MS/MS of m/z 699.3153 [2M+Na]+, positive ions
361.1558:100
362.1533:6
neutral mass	338.1642
formula	C17H23FN2O4
instrument	Bruker timsTOF Pro 2
collision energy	40 eV
ccs	266.0
